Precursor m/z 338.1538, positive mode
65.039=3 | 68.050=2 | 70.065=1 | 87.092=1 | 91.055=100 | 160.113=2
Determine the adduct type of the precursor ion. [M+H]+. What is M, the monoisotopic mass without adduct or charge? 337.1460. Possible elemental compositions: C16H23N3O3S (+1.5 ppm), C18H24ClNO3 (+6.1 ppm), C13H24ClF4NO2 (+9.9 ppm); 48 CHNOPSFCl formulas within 10 ppm. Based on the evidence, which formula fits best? C16H23N3O3S. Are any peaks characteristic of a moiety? 91.055 = benzyl/tropylium. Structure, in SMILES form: O=C(C1CCCN1S(=O)(=O)Cc1ccccc1)N1CCNCC1. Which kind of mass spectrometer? Bruker timsTOF Pro 2. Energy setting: 60 eV. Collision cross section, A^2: 173.1.
